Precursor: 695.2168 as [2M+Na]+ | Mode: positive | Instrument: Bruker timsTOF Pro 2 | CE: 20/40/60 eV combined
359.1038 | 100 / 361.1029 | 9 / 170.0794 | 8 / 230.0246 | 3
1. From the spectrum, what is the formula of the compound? C16H20N2O4S
2. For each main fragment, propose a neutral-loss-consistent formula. 359.1038 C16H20N2NaO4S+, 170.0794 C6H13NNaO3+
3. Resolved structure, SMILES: COCC(C)(CC(=O)O)NC(=O)CCc1nc2ccccc2s1
4. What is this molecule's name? 3-[3-(1,3-benzothiazol-2-yl)propanamido]-4-methoxy-3-methylbutanoic acid
